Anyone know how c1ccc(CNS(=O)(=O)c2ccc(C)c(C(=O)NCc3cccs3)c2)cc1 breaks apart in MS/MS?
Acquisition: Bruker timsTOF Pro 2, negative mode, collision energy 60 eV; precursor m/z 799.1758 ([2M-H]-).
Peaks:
{"MZ": [399.084,260.076,170.028,82.997], "rel_int": [100,25,31,3]}
Ion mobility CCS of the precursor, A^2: 260.3
